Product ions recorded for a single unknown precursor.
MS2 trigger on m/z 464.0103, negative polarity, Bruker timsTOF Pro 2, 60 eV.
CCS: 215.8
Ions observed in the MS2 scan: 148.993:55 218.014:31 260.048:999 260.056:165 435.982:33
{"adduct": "[M-H]-", "neutral_mass": "465.0180", "precursor_ion": "C19H19BrN3O2S2-", "fragments": "435.982 C17H15BrN3O2S2-; 260.048 C12H10N3O2S-; 148.993 C7H3NOS-", "neutral_losses": "C2H4 (ethylene) to 435.982", "formula": "C19H20BrN3O2S2", "rdbe": "11", "groups": "amide, lactam, tertiary amine, thioether, benzene ring, piperazine, thiophene", "smiles": "c1cc(C(=O)N2CCN(Cc3ccc(Br)s3)CC2)cc2c1SCCC(=O)N2"}
